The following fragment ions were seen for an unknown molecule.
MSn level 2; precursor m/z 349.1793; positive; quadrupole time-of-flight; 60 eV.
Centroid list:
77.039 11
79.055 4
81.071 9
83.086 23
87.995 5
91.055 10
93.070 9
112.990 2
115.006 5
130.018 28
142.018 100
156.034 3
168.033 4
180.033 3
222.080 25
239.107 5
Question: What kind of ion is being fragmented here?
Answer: [M+H]+
Question: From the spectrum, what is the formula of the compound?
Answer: C18H25ClN4O
Question: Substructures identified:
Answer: amide; aniline nitrogen; pyrrolidine; pyrimidine; aryl chloride
Question: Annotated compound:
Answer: N-[2-(5-chloropyrimidin-4-yl)-octahydrocyclopenta[c]pyrrol-5-yl]-3-methylcyclopentane-1-carboxamide
Question: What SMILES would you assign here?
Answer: CC1CCC(C(=O)NC2CC3CN(c4ncncc4Cl)CC3C2)C1
